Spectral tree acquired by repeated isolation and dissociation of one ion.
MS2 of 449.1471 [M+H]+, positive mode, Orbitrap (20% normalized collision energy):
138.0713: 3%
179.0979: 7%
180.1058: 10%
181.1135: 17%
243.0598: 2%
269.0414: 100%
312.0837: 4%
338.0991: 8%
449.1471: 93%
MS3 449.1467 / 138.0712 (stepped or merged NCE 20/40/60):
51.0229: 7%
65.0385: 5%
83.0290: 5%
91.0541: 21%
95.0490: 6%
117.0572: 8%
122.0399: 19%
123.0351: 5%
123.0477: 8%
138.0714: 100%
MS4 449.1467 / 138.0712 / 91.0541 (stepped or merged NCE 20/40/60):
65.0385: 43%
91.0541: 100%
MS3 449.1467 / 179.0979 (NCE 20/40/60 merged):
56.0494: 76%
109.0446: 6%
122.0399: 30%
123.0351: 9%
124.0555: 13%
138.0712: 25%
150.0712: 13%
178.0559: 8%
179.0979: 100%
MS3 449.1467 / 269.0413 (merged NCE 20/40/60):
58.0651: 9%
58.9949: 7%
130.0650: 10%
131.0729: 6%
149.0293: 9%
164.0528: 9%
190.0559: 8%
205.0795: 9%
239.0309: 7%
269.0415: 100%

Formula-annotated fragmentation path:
C21H26FN4O2S2+, minus C13H17N3O2S2 gives C8H9FN+, minus CH2FN gives C7H7+
C21H26FN4O2S2+, minus C11H14N2O2S2 gives C10H12FN2+
C21H26FN4O2S2+, minus C10H13FN2 gives C11H13N2O2S2+
{"formula": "C21H25FN4O2S2", "smiles": "Cc1[nH]nc(-c2c(C)sc(C)c2S(=O)(=O)N2CCN(c3ccccc3F)CC2)c1C", "name": "1-{[4-(3,4-DIMETHYL-1H-PYRAZOL-5-YL)-2,5-DIMETHYLTHIOPHEN-3-YL]SULFONYL}-4-(2-FLUOROPHENYL)PIPERAZINE"}
